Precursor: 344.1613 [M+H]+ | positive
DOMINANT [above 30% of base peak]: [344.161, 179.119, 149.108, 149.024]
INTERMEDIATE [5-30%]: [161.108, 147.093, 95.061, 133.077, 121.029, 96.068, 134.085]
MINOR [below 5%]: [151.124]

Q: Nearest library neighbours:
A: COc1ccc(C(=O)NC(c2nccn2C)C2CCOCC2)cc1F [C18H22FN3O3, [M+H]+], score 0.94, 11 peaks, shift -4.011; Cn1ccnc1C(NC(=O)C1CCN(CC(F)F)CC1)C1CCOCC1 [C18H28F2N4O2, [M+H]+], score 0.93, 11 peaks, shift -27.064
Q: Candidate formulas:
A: C18H21N3O4 (+2.4 ppm), C12H22N7O3P (+5.4 ppm), C13H30ClN3OS2 (+6.2 ppm), C15H22F5NO2 (-8.9 ppm), C16H20F3N3O2 (+9.5 ppm); 50 CHNOPSFCl formulas within 10 ppm
Q: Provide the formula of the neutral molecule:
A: C18H21N3O4
Q: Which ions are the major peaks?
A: 179.119 C10H15N2O+; 161.108 C10H13N2+; 149.108 C9H13N2+; 149.024 C8H5O3+; 147.093 C9H11N2+; 133.077 C8H9N2+; 121.029 C7H5O2+; 95.061 C5H7N2+
Q: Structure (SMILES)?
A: Cn1ccnc1C(NC(=O)c1ccc2c(c1)OCO2)C1CCOCC1
Q: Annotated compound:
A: N-[(1-methyl-1H-imidazol-2-yl)(oxan-4-yl)methyl]-1,3-dioxaindane-5-carboxamide
Q: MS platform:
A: Bruker timsTOF Pro 2
Q: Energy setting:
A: 20/40/60 eV combined
Q: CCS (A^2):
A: 185.0
